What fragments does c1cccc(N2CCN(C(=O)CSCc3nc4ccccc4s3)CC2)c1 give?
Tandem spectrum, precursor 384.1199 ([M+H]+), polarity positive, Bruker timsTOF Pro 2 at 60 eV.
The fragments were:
104.050,10 C7H6N+
109.011,17
120.082,100 C8H10N+
136.022,69 C7H6NS+
148.022,79 C8H6NS+
150.038,36 C8H8NS+
160.100,12 C10H12N2+
179.994,78 C8H6NS2+
CCS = 194.8
